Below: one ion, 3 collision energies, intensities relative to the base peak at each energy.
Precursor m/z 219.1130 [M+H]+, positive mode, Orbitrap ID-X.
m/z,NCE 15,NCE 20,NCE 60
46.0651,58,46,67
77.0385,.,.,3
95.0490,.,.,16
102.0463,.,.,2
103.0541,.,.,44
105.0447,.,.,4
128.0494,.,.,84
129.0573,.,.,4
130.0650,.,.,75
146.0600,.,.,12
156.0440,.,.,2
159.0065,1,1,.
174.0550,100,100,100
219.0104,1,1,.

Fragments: 174.0550 C10H8NO2+; 146.0600 C9H8NO+; 130.0650 C9H8N+; 128.0494 C9H6N+; 46.0651 C2H8N+
Formula: C12H14N2O2
Class: Indoles and derivatives
Smiles: CN(C)Cc1c[nH]c2cc(C(=O)O)ccc12
Name: 3-[(dimethylamino)methyl]-1H-indole-6-carboxylic acid
